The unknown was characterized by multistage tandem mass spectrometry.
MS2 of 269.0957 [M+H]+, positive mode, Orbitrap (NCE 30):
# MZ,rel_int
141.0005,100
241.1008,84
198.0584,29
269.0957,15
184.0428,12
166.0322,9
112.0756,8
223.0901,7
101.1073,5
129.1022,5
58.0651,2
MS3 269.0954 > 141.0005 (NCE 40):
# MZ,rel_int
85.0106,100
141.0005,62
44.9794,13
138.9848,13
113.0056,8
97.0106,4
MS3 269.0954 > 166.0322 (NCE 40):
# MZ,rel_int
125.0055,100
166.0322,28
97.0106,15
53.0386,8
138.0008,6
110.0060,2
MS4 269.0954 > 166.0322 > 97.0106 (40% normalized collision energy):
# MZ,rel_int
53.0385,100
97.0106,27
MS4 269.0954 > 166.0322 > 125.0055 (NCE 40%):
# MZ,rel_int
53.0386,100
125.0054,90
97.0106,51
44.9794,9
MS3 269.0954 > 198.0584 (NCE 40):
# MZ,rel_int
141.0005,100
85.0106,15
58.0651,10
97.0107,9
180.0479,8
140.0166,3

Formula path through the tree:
C12H17N2O3S+ -(C6H12N2O)-> C6H5O2S+
C12H17N2O3S+ -(C4H9NO2)-> C8H8NOS+ -(C3H3NO)-> C5H5S+
C12H17N2O3S+ -(C4H9NO2)-> C8H8NOS+ -(C2H3N)-> C6H5OS+
C12H17N2O3S+ -(C3H5NO)-> C9H12NO2S+
Formula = C12H16N2O3S
Smiles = CC1(C)C(=O)NCCN1Cc1ccsc1C(=O)O
